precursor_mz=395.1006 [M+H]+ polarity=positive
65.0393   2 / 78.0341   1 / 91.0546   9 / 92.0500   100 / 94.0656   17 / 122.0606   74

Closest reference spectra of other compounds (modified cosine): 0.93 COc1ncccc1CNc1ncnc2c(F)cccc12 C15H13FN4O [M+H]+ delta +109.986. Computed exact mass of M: 394.0922. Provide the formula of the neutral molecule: C20H18N4OS2. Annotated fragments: 122.0606 C7H8NO+; 94.0656 C6H8N+; 92.0500 C6H6N+; 91.0546 C7H7+. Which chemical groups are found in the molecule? methoxy; thioether; benzene ring; pyridine; thiophene. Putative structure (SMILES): n1(Cc2ccccc2)c(SCc2cccnc2OC)nnc1-c1cccs1. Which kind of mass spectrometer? Bruker timsTOF Pro 2. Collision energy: 40 eV. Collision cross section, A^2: 189.9.
